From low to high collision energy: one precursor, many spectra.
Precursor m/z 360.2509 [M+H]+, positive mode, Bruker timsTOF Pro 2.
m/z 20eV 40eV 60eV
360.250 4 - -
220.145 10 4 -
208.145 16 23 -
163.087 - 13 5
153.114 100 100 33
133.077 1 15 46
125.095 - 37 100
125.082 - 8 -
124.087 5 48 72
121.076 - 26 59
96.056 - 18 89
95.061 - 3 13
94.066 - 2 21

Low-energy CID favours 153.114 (C7H13N4+), whereas high-energy CID favours 125.095 (C8H13O+).
Q: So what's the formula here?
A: C18H29N7O
Q: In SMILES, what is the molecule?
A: CCN1C(=O)CCC(CNCc2c(C)nnn2CC)C1c1cnn(C)c1
